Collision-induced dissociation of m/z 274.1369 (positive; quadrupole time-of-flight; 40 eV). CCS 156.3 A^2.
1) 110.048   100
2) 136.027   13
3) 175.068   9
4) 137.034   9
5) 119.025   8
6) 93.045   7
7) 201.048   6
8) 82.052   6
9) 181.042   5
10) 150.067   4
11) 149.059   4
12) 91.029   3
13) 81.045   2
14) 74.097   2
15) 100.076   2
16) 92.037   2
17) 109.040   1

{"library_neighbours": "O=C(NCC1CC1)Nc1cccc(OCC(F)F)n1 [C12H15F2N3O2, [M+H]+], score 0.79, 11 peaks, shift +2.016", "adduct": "[M+H]+", "candidate_formulas": "C12H17F2N3O2 (+2.7 ppm), C14H24ClNS (-8.0 ppm), C7H20FN5O3S (+9.3 ppm), C9H21F2N3O2S (-9.6 ppm); 14 CHNOPSFCl formulas within 10 ppm", "formula": "C12H17F2N3O2", "fragments": "201.048 C8H7F2N2O2+, 175.068 C7H9F2N2O+, 137.034 C6H5N2O2+, 136.027 C6H4N2O2+, 119.025 C6H3N2O+, 110.048 C5H6N2O+, 93.045 C5H5N2+, 82.052 C4H6N2+", "name": "1-[2-(2,2-difluoroethoxy)pyridin-3-yl]-3-methyl-3-(propan-2-yl)urea", "smiles": "CC(C)N(C)C(=O)Nc1cccnc1OCC(F)F"}
